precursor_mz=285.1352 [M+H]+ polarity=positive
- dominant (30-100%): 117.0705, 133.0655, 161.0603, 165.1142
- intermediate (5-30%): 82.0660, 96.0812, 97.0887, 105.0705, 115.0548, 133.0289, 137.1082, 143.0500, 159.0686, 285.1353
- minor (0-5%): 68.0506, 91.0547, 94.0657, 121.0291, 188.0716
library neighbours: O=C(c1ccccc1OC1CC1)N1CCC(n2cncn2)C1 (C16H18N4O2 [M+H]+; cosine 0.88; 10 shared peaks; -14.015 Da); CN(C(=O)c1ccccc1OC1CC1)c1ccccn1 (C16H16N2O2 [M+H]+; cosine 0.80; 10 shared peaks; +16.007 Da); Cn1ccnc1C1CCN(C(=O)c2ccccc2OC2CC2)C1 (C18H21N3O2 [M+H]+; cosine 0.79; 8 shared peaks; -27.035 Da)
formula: C15H16N4O2
fragments: 161.0603 C10H9O2+; 133.0655 C9H9O+; 133.0289 C8H5O2+; 117.0705 C9H9+; 115.0548 C9H7+
smiles: O=C(c1ccccc1OC1CC1)N1CC(n2ccnn2)C1
name: 1-[1-(2-cyclopropoxybenzoyl)azetidin-3-yl]-1H-1,2,3-triazole
instrument: Bruker timsTOF Pro 2
collision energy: 20 eV
ccs: 164.8
